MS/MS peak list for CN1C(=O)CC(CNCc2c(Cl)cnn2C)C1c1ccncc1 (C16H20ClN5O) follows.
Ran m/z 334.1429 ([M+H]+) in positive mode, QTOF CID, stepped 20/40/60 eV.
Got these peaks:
high: 129.0226
mid: 334.1441, 189.1031, 130.0663
low: 175.0875, 161.1082, 105.0457, 80.0506, 147.0924
Ion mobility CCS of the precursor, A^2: 176.5
